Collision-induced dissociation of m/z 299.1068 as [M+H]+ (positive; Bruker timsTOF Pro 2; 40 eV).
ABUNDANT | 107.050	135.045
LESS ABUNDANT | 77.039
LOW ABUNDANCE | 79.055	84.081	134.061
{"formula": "C13H18N2O4S", "smiles": "CC1CCN(S(=O)(=O)NCc2ccc(C(=O)O)cc2)C1"}
